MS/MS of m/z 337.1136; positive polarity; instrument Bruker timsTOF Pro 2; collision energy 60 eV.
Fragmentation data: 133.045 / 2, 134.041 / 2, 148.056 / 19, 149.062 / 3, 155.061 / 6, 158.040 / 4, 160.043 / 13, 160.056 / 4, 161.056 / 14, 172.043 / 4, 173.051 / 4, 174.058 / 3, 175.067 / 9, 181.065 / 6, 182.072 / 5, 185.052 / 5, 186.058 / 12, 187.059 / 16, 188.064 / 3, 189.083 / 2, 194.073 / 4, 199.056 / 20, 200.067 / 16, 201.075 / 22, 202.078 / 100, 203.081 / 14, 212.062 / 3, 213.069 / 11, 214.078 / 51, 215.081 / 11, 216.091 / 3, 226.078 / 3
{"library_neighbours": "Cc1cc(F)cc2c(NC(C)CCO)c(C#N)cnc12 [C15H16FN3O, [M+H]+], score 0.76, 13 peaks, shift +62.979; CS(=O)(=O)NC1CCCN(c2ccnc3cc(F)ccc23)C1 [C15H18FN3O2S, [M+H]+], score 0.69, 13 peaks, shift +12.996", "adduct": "[M+H]+", "neutral_mass": "336.1056", "formula": "C15H17FN4O2S", "precursor_ion": "C15H18FN4O2S+", "fragments": "214.078 C12H9FN3+, 202.078 C11H9FN3+, 185.052 C11H6FN2+, 182.072 C11H8N3+, 175.067 C10H8FN2+, 173.051 C10H6FN2+, 160.056 C10H7FN+, 158.040 C10H5FN+", "rdbe": "9", "name": "N-{2-[(3-cyano-6-fluoro-8-methylquinolin-4-yl)amino]ethyl}ethane-1-sulfonamide", "smiles": "CCS(=O)(=O)NCCNc1c(C#N)cnc2c(C)cc(F)cc12"}
